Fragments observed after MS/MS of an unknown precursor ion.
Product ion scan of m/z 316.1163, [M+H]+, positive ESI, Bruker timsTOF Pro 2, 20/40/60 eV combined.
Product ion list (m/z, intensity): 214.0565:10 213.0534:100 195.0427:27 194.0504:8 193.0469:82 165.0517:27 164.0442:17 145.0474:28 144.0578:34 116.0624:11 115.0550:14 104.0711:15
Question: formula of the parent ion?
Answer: C15H17F3NO3+
Question: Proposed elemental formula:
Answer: C15H16F3NO3
Question: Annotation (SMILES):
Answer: CC(C(=O)O)N(C)C(=O)C1CC1c1ccccc1C(F)(F)F
Question: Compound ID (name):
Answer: 2-(N-methyl-1-{2-[2-(trifluoromethyl)phenyl]cyclopropyl}formamido)propanoic acid
